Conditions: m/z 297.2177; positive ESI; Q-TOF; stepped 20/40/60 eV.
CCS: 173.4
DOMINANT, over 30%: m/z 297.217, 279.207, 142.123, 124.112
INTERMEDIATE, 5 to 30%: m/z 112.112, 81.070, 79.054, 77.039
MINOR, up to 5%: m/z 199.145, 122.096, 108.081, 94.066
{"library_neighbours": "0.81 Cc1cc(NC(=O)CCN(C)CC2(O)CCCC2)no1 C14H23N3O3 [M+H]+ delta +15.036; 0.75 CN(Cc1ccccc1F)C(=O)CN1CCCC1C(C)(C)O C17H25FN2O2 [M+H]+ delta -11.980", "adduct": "[M+H]+", "formula": "C16H28N2O3", "neutral_losses": "H2O (water) to 279.207", "smiles": "CN(CC(=O)N1CCOCC1C1CC1)CC1(O)CCCC1"}
